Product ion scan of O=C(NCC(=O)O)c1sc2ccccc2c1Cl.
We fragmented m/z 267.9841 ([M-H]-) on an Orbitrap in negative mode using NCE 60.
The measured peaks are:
DOMINANT, over 30%	41.9982
INTERMEDIATE, 5 to 30%	166.9724, 133.0115, 100.0038, 56.0139
MINOR, up to 5%	72.0088
